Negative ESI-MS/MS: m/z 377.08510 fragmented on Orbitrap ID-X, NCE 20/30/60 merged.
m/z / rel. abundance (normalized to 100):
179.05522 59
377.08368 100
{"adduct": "[M+Cl]-", "formula": "C12H22O11", "class": "Organic oxygen compounds > Organooxygen compounds", "groups": "alcohol; glycoside", "smiles": "OCC1OC(OCC2OC(O)C(O)C(O)C2O)C(O)C(O)C1O", "name": "melibiose"}
